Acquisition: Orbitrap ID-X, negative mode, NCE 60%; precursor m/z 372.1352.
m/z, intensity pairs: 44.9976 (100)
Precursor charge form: [M+HCOO]-. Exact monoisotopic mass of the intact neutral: 327.1372. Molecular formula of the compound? C21H17N3O. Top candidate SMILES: O=C(NCc1cnn2ccccc12)c1ccc(-c2ccccc2)cc1.
